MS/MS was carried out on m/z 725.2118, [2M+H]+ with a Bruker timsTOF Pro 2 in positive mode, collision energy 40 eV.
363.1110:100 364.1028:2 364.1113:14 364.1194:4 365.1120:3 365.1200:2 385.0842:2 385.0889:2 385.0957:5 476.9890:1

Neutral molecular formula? C14H17F3N4O2S. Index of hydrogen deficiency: 7.
